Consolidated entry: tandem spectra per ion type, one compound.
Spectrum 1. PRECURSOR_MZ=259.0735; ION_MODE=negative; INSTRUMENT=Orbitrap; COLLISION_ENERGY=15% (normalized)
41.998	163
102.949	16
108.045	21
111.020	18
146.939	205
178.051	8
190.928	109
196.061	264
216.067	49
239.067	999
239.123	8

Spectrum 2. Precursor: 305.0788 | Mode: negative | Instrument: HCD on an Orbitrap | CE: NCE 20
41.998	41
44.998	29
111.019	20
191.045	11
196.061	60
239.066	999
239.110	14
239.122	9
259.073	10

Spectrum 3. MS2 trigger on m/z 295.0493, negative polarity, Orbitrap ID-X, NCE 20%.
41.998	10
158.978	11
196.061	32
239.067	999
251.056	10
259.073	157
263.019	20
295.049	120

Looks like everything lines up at 260.0808 from 259.0735 as [M-H]-; 260.0806 from 305.0788 as [M+HCOO]-; 260.0799 from 295.0493 as [M+Cl]- neutral.
1. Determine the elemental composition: C10H13FN2O5
2. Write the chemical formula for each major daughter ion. from the [M-H]- precursor, 239.067 C10H11N2O5-; 216.067 C9H11FNO4-; 196.061 C9H10NO4-; 41.998 CNO-
3. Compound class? Pyrimidine nucleosides / Pyrimidine 2-deoxyribonucleosides
4. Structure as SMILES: CC1(F)C(O)C(CO)OC1n1ccc(=O)[nH]c1=O
